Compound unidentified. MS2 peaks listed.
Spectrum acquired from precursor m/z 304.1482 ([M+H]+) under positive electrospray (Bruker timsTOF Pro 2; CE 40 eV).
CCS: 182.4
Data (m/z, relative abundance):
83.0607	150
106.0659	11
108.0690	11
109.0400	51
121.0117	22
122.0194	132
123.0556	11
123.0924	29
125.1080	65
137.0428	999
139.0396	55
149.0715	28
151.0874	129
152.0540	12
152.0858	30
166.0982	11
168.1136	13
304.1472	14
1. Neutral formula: C16H21N3OS
2. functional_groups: amide, thioether, benzene ring, pyrazole
3. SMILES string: CSc1ccc(CNC(=O)c2c(C)n[nH]c2C(C)C)cc1
4. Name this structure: 3-methyl-N-{[4-(methylsulfanyl)phenyl]methyl}-5-(propan-2-yl)-1H-pyrazole-4-carboxamide
